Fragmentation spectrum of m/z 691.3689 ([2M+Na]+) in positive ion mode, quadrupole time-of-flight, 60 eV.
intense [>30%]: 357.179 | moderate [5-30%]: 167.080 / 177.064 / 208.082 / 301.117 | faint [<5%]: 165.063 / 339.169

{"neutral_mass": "334.1893", "formula": "C18H26N2O4", "smiles": "COC1CC(C(N)=O)N(C(=O)COc2ccccc2C(C)(C)C)C1", "name": "(2S,4S)-1-[2-(2-tert-butylphenoxy)acetyl]-4-methoxypyrrolidine-2-carboxamide"}
